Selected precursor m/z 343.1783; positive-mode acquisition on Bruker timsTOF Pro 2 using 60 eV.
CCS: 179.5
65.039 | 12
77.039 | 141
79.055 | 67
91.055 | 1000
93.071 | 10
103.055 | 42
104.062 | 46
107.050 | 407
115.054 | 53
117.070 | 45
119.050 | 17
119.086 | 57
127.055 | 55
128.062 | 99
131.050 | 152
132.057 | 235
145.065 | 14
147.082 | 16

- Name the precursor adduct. [M+H]+
- Which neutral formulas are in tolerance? C17H27ClN2O3 (0.0 ppm), C10H27ClN8OS (-2.0 ppm), C18H22N4O3 (+5.4 ppm), C11H19FN10O2 (+9.9 ppm), C15H28F2O4S (+9.9 ppm); 48 CHNOPSFCl formulas within 10 ppm
- Which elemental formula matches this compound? C18H22N4O3
- Fragment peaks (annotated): 132.057 C7H6N3+, 131.050 C9H7O+, 128.062 C10H8+, 119.086 C9H11+, 107.050 C7H7O+, 91.055 C7H7+, 79.055 C6H7+, 77.039 C6H5+
- Which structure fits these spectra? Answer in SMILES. Nc1nnc(C23COCC2CN(Cc2ccccc2OC2CC2)C3)o1
